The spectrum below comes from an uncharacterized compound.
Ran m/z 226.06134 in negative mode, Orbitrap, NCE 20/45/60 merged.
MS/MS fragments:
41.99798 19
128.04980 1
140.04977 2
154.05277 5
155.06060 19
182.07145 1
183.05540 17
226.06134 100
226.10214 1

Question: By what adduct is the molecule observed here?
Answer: [M-H]-
Question: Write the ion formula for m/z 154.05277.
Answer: C10H6N2-
Question: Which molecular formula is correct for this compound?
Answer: C12H9N3O2
Question: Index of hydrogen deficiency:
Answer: 10
Question: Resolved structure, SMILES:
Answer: O=c1[nH]c(O)c(C=C2C=Nc3ccccc32)[nH]1
Question: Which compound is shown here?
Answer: 5-[(1H-indol-3-yl)methylidene]imidazolidine-2,4-dione
